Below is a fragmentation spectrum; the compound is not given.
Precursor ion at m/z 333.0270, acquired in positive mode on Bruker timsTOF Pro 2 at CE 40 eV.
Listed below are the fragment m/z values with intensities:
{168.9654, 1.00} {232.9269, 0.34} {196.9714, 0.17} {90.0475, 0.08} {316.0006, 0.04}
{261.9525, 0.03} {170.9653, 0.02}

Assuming [M+H]+, what neutral mass results? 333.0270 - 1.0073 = 332.0197 Da.
Elemental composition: C12H17BrN2O2S, +0.9 ppm, RDBE 5.
The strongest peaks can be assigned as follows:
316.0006 C12H15BrNO2S+, loss of ammonia (H3N)
232.9269 C7H6BrO2S+, loss of C5H12N2
168.9654 C7H6Br+, loss of C5H12N2O2S
90.0475 C7H6+, loss of C5H12BrN2O2S
Best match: Cc1cc(S(=O)(=O)N2CCCC(N)C2)ccc1Br [C12H17BrN2O2S]
